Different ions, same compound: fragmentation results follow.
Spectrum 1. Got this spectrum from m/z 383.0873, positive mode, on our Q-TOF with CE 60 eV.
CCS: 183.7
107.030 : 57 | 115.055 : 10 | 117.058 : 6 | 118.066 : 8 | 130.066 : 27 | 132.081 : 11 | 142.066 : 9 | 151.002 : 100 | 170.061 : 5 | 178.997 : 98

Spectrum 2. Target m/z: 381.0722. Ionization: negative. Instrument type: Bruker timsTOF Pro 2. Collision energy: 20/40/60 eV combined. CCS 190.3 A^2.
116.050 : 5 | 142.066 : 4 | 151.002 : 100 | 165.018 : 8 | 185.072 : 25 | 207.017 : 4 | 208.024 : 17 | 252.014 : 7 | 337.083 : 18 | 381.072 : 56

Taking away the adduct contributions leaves 382.0800 from 383.0873 as [M+H]+, 382.0795 from 381.0722 as [M-H]-.
Which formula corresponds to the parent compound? C20H15FN2O3S. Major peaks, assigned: from the [M+H]+ precursor, 178.997 C9H4FOS+, 151.002 C8H4FS+, 142.066 C10H8N+, 132.081 C9H10N+, 130.066 C9H8N+. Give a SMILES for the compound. O=C(NC(Cc1c[nH]c2ccccc12)C(=O)O)c1cc2cc(F)ccc2s1.
